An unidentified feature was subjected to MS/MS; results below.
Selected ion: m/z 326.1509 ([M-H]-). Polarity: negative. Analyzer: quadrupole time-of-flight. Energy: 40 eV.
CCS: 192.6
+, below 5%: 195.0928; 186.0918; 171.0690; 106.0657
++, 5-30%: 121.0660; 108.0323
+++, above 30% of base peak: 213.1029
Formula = C18H21N3O3
Smiles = CC(=O)NCCC(=O)Nc1cccnc1Oc1cccc(C)c1C
